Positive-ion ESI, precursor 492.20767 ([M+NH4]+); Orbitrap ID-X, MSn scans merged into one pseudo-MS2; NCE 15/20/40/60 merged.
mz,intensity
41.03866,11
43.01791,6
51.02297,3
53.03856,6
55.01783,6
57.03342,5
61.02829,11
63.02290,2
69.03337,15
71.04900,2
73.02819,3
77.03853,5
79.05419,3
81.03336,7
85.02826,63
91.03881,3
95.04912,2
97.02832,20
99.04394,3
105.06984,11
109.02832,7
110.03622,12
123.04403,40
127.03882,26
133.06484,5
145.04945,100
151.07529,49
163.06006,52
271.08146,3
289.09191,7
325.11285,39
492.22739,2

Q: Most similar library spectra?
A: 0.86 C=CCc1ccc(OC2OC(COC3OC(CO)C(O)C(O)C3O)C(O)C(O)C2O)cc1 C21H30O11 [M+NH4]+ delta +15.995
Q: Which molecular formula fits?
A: C21H30O12
Q: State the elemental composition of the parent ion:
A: C21H34NO12+
Q: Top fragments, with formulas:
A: 163.06006 C6H11O5+, 145.04945 C6H9O4+, 85.02826 C4H5O2+
Q: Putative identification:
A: beta-D-Glucopyranoside, 2-hydroxy-4-(2-propen-1-yl)phenyl 6-O-beta-D-glucopyranosyl-
Q: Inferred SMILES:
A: C=CCc1ccc(OC2OC(COC3OC(CO)C(O)C(O)C3O)C(O)C(O)C2O)c(O)c1
